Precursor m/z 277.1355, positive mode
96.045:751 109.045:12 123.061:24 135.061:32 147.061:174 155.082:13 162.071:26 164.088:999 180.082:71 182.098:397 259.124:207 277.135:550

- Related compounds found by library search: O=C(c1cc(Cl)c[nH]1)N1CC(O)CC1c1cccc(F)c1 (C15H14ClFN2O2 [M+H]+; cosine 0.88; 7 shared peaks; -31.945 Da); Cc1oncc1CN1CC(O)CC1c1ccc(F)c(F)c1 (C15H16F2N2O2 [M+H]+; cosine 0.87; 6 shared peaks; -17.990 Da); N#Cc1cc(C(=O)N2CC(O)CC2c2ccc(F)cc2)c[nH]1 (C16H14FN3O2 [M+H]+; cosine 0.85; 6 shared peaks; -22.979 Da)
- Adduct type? [M+H]+
- Which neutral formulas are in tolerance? C8H17FN8S (+0.5 ppm), C16H21O2P (+1.1 ppm), C12H18F2N2O3 (-1.2 ppm), C15H17FN2O2 (+3.0 ppm), C14H22ClFO2 (-3.7 ppm); 19 CHNOPSFCl formulas within 10 ppm
- What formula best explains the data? C15H17FN2O2
- MS2 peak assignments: 182.098 C10H13FNO+; 164.088 C10H11FN+; 96.045 C5H6NO+
- What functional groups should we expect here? alcohol; tertiary amine; benzene ring; pyrrolidine; aryl fluoride
- Which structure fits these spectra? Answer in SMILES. Cc1oncc1CN1CC(O)CC1c1ccc(F)cc1
- Instrument: Bruker timsTOF Pro 2
- CE: 20 eV
- CCS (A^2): 161.8
